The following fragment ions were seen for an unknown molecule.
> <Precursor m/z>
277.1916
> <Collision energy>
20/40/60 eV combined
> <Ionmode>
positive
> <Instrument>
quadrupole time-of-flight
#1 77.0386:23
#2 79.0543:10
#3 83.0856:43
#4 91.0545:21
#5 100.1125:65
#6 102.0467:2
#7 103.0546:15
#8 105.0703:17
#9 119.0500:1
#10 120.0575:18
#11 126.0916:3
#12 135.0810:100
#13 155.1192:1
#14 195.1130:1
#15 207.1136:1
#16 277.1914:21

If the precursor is [M+H]+, then M = 277.1916 - 1.0073 = 276.1843 Da.
7 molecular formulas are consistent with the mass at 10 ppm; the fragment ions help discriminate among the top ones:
C9H24N8S -0.5 ppm, 37%
C16H24N2O2 +2.0 ppm, 99%
C9H21FN8O +7.6 ppm, 44%
Result: C16H24N2O2 explains the most MS/MS signal at +2.0 ppm, RDBE 6.
The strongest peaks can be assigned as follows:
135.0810 C9H11O+, loss of C7H14N2O
100.1125 C6H14N+, loss of C10H11NO2
91.0545 C7H7+, loss of C9H18N2O2; benzyl/tropylium
83.0856 C6H11+, loss of C10H14N2O2
77.0386 C6H5+, loss of C10H20N2O2; phenyl
Substructure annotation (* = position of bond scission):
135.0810 *Cc1ccc(C)c(OC)c1
100.1125 *NCC1CC1(C)C
91.0545 *c1ccc(C)c(*)c1
83.0856 *CC1CC1(C)C
Output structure COc1cc(CNC(=O)NCC2CC2(C)C)ccc1C, formula C16H24N2O2.
